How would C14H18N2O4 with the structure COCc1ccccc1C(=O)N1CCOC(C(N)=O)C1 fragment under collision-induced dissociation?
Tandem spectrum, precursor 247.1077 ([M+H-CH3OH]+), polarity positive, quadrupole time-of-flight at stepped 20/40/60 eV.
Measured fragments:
+++ [>30%]: 91.0544 [C7H7+], 247.1085 [C13H15N2O3+]. ++ [5-30%]: 77.0389 [C6H5+], 104.0498 [C7H6N+], 119.0497 [C8H7O+], 132.0449 [C8H6NO+], 134.0606 [C8H8NO+], 160.0764 [C10H10NO+]. + [<5%]: 65.0385 [C5H5+], 89.0385 [C7H5+], 90.0459 [C7H6+], 115.0544 [C9H7+], 116.0498 [C8H6N+], 117.0570 [C8H7N+], 146.0602 [C9H8NO+].
CCS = 148.0
